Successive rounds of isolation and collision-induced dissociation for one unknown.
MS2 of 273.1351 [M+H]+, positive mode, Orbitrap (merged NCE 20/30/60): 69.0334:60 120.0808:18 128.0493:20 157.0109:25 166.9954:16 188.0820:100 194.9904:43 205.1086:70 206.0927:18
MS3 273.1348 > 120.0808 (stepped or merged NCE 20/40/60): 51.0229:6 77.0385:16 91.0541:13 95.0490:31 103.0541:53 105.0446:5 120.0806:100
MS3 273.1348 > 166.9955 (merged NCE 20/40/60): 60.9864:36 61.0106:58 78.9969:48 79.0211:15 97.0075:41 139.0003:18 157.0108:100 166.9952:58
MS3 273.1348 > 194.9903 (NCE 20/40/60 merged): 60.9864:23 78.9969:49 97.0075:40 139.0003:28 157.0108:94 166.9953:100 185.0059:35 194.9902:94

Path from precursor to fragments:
C14H17N4O2+ -(C6H7N3O2)-> C8H10N+
Question: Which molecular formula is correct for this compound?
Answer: C14H16N4O2
Question: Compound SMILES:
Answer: O=C(NC(Cc1ccccc1)c1n[nH]c(=O)[nH]1)C1CC1
